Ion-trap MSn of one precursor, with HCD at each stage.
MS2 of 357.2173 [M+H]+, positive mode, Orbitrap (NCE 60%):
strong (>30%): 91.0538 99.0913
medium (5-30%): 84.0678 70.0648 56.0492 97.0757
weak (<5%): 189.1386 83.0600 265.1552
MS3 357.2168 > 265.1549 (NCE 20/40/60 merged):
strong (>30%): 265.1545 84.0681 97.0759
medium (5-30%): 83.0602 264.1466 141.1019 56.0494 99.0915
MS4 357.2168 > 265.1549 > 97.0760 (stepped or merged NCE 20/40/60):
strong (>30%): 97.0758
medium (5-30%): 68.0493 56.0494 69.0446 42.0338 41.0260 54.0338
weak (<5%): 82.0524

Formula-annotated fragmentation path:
C21H29N2O3+ -(C7H8)-> C14H21N2O3+ -(C9H12O3)-> C5H9N2+
- What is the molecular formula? C21H28N2O3
- Proposed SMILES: COc1cccc(OCC(O)CN2CCN(Cc3ccccc3)CC2)c1
- Identify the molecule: 1-(4-benzyl-1-piperazinyl)-3-(3-methoxyphenoxy)-2-propanol
